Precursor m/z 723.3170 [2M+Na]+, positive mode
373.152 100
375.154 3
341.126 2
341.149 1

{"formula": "C21H22N2O3", "fragments": "373.152 C21H22N2NaO3+", "smiles": "COCc1ccccc1NC(=O)CCCc1ncc(-c2ccccc2)o1", "name": "N-[2-(methoxymethyl)phenyl]-4-(5-phenyl-1,3-oxazol-2-yl)butanamide", "instrument": "Bruker timsTOF Pro 2", "collision_energy": "60 eV", "ccs": "274.8"}
